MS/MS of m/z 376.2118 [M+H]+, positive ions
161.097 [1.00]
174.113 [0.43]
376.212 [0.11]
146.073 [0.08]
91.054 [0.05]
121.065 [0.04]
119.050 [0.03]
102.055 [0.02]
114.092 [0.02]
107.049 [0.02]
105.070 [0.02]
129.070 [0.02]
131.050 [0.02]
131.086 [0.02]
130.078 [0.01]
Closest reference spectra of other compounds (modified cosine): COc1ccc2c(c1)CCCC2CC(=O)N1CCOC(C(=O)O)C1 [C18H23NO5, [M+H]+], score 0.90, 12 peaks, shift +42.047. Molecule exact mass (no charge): 375.2046. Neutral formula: C21H29NO5. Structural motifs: carboxylic acid; amide; methoxy; benzene ring. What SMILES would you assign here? COc1ccc2c(c1)CCCC2CC(=O)N(CCC(=O)O)C1CCOCC1. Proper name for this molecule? 3-[2-(6-methoxy-1,2,3,4-tetrahydronaphthalen-1-yl)-N-(oxan-4-yl)acetamido]propanoic acid. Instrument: Bruker timsTOF Pro 2. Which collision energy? 20/40/60 eV combined. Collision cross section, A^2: 181.9.
